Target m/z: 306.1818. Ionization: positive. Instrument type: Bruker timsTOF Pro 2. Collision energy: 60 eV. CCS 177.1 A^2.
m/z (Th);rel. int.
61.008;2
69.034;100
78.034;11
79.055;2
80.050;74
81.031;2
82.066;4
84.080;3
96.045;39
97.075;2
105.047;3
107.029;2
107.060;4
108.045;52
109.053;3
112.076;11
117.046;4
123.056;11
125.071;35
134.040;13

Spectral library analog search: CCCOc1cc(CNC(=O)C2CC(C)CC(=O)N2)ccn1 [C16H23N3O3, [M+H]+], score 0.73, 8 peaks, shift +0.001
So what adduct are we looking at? [M+H]+
Which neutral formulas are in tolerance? C16H23N3O3 (+1.9 ppm), C14H25F2N3S (+2.6 ppm), C16H26ClF2N (+7.7 ppm); 16 CHNOPSFCl formulas within 10 ppm
Best-fit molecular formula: C16H23N3O3
What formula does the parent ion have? C16H24N3O3+
SMILES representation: c1cnc(NC(=O)C2CCN(C(=O)COCC)CC2)cc1C
